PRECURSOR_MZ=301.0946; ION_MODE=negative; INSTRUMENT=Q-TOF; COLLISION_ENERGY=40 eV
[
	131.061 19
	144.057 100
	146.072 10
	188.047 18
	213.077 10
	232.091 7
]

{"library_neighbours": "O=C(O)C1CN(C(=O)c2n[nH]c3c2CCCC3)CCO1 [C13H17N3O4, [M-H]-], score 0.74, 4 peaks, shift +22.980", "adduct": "[M-H]-", "candidate_formulas": "C14H20ClFN2S (-0.3 ppm), C13H22Cl2F2O (+1.0 ppm), C14H14N4O4 (+1.2 ppm), C13H17F2N2O2P (+7.6 ppm); 45 CHNOPSFCl formulas within 10 ppm", "formula": "C14H14N4O4", "fragments": "213.077 C11H9N4O-, 144.057 C8H6N3-, 131.061 C8H7N2-", "name": "4-[6-(1H-pyrazol-1-yl)pyridine-2-carbonyl]morpholine-2-carboxylic acid", "smiles": "O=C(O)C1CN(C(=O)c2cccc(-n3cccn3)n2)CCO1"}
